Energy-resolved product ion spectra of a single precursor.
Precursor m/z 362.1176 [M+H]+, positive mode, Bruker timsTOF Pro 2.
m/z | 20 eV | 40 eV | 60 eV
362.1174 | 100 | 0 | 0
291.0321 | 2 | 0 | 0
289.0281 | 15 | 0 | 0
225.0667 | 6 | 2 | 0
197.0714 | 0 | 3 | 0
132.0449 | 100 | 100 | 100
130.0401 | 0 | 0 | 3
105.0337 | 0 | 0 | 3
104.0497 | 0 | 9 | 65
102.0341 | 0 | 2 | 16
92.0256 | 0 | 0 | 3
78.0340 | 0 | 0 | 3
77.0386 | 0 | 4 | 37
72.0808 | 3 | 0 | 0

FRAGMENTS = 289.0281 C13H9N2O4S+; 132.0449 C8H6NO+; 104.0497 C7H6N+; 102.0341 C7H4N+; 77.0386 C6H5+
FORMULA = C17H19N3O4S
SMILES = CCN(CC)S(=O)(=O)c1ccc(=O)n(Cc2nc3ccccc3o2)c1
